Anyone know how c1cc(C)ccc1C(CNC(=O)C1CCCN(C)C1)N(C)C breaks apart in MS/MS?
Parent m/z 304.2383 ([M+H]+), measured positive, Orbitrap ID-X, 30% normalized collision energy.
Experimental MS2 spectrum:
# +++ >30%
98.0960 126.0909 259.1805
# + <5%
58.0648 241.1700
